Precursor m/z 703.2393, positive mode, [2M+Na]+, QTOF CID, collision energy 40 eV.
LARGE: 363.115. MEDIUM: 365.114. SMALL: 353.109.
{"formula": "C19H20N2O2S"}
